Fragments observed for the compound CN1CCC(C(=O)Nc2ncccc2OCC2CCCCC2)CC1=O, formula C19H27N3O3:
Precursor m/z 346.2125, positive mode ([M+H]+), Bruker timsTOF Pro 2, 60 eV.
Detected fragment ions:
**big peaks [>30%]** 111.056 [C5H7N2O+] / 112.076 [C6H10NO+] / 140.071 [C7H10NO2+]
**mid-size peaks [5-30%]** 84.081 [C5H10N+] / 94.066 [C6H8N+] / 94.029 [C5H4NO+] / 173.072 [C10H9N2O+] / 122.060 [C7H8NO+] / 204.114 [C11H14N3O+] / 93.045 [C5H5N2+] / 96.045 [C5H6NO+] / 161.071 [C9H9N2O+]
**small peaks [<5%]** 175.087 [C10H11N2O+] / 123.058
CCS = 184.0
